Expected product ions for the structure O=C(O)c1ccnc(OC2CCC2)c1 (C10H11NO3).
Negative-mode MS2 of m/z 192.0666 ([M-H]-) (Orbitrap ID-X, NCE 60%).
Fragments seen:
109.0165[14%] C5H3NO2-;96.0086[16%];94.0293[22%] C5H4NO-;93.0215[100%] C5H3NO-;68.0137[7%];43.0185[8%] C2H3O-;41.9981[10%];41.0029[6%] C2HO-
